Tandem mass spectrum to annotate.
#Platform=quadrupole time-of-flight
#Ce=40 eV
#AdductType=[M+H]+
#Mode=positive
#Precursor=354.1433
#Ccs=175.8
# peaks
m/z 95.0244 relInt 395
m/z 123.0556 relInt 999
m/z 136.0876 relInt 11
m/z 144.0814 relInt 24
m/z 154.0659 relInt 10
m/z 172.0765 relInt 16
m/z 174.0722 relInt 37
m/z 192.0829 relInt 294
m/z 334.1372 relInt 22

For [M+H]+ the neutral molecule weighs 354.1433 - 1.0073 = 353.1360.
Taking C17H18F3N3O2 from the 66 candidates at 10 ppm (+2.6 ppm error, RDBE 9).
Observed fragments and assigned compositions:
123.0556 C6H7N2O+, loss of C11H12F3NO
95.0244 C4H3N2O+, loss of C13H16F3NO
Rough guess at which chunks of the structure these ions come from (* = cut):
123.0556 *C(=O)c1cnn(CC)c1
95.0244 *C(=O)c1cnn(*)c1
The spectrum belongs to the C17H18F3N3O2 compound CCn1cc(C(=O)N2CC(O)CC2c2ccccc2C(F)(F)F)cn1.
